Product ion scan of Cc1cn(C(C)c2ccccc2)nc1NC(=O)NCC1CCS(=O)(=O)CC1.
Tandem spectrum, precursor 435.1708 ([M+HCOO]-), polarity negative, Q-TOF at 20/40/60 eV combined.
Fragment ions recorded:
mz = [95.048, 95.053, 160.043, 160.051, 188.038, 389.164]
abundance = [38, 6, 4, 5, 71, 100]
label = ["", "", "C6H10NO2S-", "C8H6N3O-", "C7H10NO3S-", "C19H25N4O3S-"]
CCS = 215.6
